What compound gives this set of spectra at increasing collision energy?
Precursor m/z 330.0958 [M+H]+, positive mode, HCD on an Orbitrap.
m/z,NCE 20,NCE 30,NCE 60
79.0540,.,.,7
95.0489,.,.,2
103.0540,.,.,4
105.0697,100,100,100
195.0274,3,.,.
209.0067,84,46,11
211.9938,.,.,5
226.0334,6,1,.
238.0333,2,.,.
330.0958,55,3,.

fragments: 209.0067 C10H6FO2S+; 105.0697 C8H9+
formula: C18H16FNO2S
smiles: COc1c(C(=O)NCc2ccccc2C)sc2cccc(F)c12
name: 4-fluoro-3-methoxy-N-[(2-methylphenyl)methyl]-1-benzothiophene-2-carboxamide
